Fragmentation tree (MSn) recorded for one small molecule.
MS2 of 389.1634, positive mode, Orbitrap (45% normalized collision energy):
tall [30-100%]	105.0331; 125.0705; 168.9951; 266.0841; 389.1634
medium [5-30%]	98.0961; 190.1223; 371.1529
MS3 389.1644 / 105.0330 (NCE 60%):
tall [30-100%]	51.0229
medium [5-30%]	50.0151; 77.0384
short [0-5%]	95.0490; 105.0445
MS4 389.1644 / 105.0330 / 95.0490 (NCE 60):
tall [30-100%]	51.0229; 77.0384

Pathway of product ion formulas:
C19H25N4O3S+, minus C12H20N4O2S gives C7H5O+
1. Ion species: [M+H]+
2. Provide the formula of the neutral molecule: C19H24N4O3S
3. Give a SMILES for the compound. Cc1cc(C)nc(NC(=O)c2cccc(S(=O)(=O)N3CCCCCC3)c2)n1
